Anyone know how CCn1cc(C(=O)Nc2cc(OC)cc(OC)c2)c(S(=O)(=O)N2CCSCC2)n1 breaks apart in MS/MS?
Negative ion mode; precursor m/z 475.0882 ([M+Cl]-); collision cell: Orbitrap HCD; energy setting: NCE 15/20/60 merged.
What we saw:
>30%: 58.995 [C2H3S-]	95.061 [C5H7N2-]	200.049	274.118	379.107	439.111 [C18H23N4O5S2-]	475.088
